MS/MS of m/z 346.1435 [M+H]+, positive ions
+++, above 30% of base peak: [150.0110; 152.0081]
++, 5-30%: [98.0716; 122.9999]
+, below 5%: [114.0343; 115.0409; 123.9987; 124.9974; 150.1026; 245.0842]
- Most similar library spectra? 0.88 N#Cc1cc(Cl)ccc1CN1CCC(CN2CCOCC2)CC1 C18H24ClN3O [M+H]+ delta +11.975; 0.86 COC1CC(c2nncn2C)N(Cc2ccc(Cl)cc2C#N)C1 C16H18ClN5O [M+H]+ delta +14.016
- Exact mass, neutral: 345.1356
- Candidate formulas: C17H20ClN5O (+1.7 ppm), C12H26ClFN3O3P (-6.4 ppm), C12H17F6N5 (-7.5 ppm); 64 CHNOPSFCl formulas within 10 ppm
- Formula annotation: C17H20ClN5O
- Assigned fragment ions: 150.0110 C8H5ClN+, 122.9999 C7H4Cl+, 114.0343 C8H4N+, 98.0716 C4H8N3+
- What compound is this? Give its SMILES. Cn1cnnc1CC1(O)CCCN(Cc2ccc(Cl)cc2C#N)C1
- Instrument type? Bruker timsTOF Pro 2
- Energy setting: 60 eV
- Collision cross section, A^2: 176.6
